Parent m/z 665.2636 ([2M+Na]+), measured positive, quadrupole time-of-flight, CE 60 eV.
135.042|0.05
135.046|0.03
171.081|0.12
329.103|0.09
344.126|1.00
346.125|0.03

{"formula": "C20H19NO3", "precursor_ion": "C40H38N2NaO6+", "fragments": "344.126 C20H19NNaO3+; 171.081 C12H11O+", "smiles": "COc1ccc(C(=O)NCc2c(OC)ccc3ccccc23)cc1", "name": "4-methoxy-N-[(2-methoxynaphthalen-1-yl)methyl]benzamide"}
